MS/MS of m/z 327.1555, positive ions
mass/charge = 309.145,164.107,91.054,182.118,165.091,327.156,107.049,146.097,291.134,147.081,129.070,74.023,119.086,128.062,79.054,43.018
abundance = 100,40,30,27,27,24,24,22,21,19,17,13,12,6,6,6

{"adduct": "[M+H]+", "formula": "C15H22N2O6", "fragments": "309.145 C15H21N2O5+; 164.107 C10H14NO+; 91.054 C7H7+", "smiles": "CC(NC(=O)C(N)CC(O)C(=O)O)C(O)C12CC1CC=CC2=O", "instrument": "Orbitrap ID-X, MSn scans merged into one pseudo-MS2", "collision_energy": "merged NCE 15/20/40/60"}
